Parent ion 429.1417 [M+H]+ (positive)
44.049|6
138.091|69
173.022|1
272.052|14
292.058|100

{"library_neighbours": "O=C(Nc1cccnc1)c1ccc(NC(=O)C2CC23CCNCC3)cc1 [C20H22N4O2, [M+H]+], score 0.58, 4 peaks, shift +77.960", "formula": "C23H19F3N2O3", "precursor_ion": "C23H20F3N2O3+", "fragments": "292.058 C15H9F3NO2+; 272.052 C15H8F2NO2+; 138.091 C8H12NO+; 44.049 C2H6N+", "smiles": "c1(NC(=O)c2ccccc2C(F)(F)F)ccccc1C(=O)NCCOc1ccccc1", "instrument": "Orbitrap ID-X", "collision_energy": "NCE 20"}
